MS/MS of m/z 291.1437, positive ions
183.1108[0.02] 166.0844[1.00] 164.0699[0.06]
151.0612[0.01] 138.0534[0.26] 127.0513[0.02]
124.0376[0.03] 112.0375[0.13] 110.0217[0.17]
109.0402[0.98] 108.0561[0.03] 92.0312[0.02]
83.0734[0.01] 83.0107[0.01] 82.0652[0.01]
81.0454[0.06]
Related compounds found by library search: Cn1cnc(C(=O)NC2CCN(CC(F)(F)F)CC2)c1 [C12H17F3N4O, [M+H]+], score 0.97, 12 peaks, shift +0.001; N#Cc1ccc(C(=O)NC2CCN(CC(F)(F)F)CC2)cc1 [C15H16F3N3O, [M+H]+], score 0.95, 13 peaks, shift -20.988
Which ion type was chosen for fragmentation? [M+H]+
Determine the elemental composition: C12H17F3N4O
Major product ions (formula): 166.0844 C7H11F3N+; 138.0534 C5H7F3N+; 109.0402 C5H5N2O+
Which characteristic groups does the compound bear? amide, tertiary amine, piperidine, imidazole, trifluoromethyl
Please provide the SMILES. Cc1ncc(C(=O)NC2CCN(CC(F)(F)F)CC2)[nH]1
MS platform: Bruker timsTOF Pro 2
Collision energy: 40 eV
CCS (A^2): 160.9
